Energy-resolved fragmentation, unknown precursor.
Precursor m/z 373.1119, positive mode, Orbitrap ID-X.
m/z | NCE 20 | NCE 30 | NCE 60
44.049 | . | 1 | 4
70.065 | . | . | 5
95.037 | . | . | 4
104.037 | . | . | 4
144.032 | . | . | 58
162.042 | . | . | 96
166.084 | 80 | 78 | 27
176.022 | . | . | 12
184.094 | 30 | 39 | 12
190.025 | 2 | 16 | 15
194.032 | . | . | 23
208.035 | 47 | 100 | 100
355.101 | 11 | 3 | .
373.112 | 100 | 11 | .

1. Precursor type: [M+H]+
2. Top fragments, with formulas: 355.101 C15H14F3N4O3+; 190.025 C8H4N3O3+; 184.094 C7H13F3NO+; 166.084 C7H11F3N+; 144.032 C8H4N2O+
3. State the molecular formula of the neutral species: C15H15F3N4O4
4. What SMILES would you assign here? O=C(c1n[nH]c2ccc([N+](=O)[O-])cc12)N1CCC(C(F)(F)F)C(CO)C1
5. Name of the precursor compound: [1-(5-nitro-1H-indazole-3-carbonyl)-4-(trifluoromethyl)piperidin-3-yl]methanol
